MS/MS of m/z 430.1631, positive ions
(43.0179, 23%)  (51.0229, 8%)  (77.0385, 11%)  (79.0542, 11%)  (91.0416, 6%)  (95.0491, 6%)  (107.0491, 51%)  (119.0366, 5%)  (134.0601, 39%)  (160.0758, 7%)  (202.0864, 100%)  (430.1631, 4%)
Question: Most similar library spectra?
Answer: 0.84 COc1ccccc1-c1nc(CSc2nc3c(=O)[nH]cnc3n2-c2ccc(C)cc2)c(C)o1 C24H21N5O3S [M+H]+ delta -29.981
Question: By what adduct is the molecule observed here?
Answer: [M+H]+
Question: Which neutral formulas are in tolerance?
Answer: C16H25Cl2N9O (-0.2 ppm), C19H28FN3O3S2 (+0.5 ppm), C22H19N7O3 (+2.1 ppm), C18H25ClFN5O4 (-4.9 ppm); 80 CHNOPSFCl formulas within 5 ppm
Question: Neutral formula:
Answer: C22H19N7O3
Question: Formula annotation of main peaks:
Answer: 202.0864 C12H12NO2+; 107.0491 C7H7O+; 77.0385 C6H5+
Question: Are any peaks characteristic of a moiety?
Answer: 77.0385 = phenyl
Question: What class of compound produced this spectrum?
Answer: Oxazoles
Question: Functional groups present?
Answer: methoxy, benzene ring, pyridine
Question: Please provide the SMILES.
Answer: COc1ccccc1-c1nc(Cn2nnc(-c3nc(-c4ccccn4)no3)c2C)c(C)o1
Question: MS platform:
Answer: Orbitrap ID-X, MSn scans merged into one pseudo-MS2
Question: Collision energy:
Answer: merged NCE 15/20/40/60
